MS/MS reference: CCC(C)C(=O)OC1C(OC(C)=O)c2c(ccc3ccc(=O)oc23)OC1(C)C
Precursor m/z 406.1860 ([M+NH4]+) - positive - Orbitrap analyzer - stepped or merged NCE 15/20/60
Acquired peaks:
INTENSE (30-100%): [57.0697 [C4H9+] / 245.0809 [C14H13O4+] / 329.1384 [C19H21O5+]]
MODERATE (5-30%): [175.0391 [C10H7O3+] / 227.0705 [C14H11O3+]]
FAINT (0-5%): [85.0647 [C5H9O+] / 128.0619 / 143.0854 / 171.0805 [C12H11O+] / 181.0649 [C13H9O+] / 199.0391 [C12H7O3+] / 199.0754 [C13H11O2+]]
